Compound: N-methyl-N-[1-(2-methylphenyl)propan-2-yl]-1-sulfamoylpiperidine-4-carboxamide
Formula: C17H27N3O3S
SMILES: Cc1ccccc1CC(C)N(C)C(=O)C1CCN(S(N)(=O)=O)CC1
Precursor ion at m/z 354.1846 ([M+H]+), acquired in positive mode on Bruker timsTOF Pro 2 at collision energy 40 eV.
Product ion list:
82.066  0.05
84.081  0.07
105.070  1.00
123.023  0.02
125.108  0.02
133.102  0.16
163.054  0.14
164.144  0.04
177.070  0.04
191.049  0.03
205.065  0.03
Ion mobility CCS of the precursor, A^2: 180.1
